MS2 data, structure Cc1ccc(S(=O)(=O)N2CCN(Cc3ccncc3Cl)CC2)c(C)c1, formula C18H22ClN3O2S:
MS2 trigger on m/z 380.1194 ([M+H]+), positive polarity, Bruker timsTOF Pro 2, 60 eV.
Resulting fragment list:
+++ >30%: 126.0111 [C6H5ClN+] 169.0531 [C8H10ClN2+]
++ 5-30%: 133.0760 [C8H9N2+] 90.0343 [C6H4N+] 176.1187 [C10H14N3+] 105.0705 [C8H9+] 119.0613 [C7H7N2+] 147.0912 [C9H11N2+]
